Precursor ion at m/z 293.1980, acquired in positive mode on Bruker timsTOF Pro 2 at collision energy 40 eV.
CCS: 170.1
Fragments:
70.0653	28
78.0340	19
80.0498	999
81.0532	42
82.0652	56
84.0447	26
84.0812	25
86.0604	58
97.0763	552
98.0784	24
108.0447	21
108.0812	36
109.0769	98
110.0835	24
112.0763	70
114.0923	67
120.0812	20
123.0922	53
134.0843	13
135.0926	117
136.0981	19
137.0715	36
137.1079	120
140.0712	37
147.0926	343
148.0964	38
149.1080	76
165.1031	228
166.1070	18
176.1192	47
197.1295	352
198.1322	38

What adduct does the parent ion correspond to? [M+H]+. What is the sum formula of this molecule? C15H24N4O2. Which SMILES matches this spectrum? COC1CC(c2nc(C)c(C)[nH]2)N(CC(=O)NC2CC2)C1.
